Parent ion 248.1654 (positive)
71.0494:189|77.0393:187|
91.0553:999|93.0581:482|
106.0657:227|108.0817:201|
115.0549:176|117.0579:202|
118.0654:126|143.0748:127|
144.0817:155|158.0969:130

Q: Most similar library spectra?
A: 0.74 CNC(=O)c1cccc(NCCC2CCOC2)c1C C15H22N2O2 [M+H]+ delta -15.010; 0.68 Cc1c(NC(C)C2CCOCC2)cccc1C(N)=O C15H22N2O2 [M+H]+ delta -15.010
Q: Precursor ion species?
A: [M+H]+
Q: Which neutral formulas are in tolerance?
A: C8H21N7S (+0.8 ppm), C15H21NO2 (+3.6 ppm), C10H22ClN5 (+7.1 ppm), C8H18FN7O (+9.9 ppm); 5 CHNOPSFCl formulas within 10 ppm
Q: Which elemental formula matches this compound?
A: C15H21NO2
Q: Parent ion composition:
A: C15H22NO2+
Q: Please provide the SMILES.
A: c1(C(C)C)cccc(C)c1NC(=O)C1CCCO1
Q: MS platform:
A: Bruker timsTOF Pro 2
Q: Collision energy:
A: 60 eV
Q: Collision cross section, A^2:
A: 155.7
